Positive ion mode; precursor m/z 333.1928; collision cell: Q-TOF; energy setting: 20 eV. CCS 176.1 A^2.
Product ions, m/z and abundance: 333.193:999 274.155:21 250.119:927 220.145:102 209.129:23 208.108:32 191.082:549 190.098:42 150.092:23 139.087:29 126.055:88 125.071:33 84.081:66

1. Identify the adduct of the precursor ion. [M+H]+
2. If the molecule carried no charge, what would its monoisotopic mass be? 332.1848
3. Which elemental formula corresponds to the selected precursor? C17H25N4O3+
4. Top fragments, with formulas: 220.145 C12H18N3O+, 191.082 C10H11N2O2+, 190.098 C10H12N3O+, 126.055 C6H8NO2+, 84.081 C5H10N+
5. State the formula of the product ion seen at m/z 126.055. C6H8NO2+
6. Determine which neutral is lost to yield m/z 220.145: C5H7NO2
7. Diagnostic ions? 84.081 = tetrahydropyridinium (piperidine type)
8. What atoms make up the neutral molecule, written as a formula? C17H24N4O3
9. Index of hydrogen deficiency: 8
10. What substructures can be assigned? amide, piperidine
11. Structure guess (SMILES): CC(=O)N1CC(C(=O)N2CCCCC2c2nnc(C3CCC3)o2)C1
12. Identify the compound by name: 1-{3-[2-(5-cyclobutyl-1,3,4-oxadiazol-2-yl)piperidine-1-carbonyl]azetidin-1-yl}ethan-1-one
